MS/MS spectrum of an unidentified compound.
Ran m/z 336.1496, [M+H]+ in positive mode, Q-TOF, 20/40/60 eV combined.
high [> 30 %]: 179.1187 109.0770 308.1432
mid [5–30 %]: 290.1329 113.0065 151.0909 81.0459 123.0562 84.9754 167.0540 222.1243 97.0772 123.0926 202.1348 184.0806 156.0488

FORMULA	C15H21N5O2S
SMILES	CCc1nnsc1C(=O)NC1CCCOC1c1cnn(CC)c1
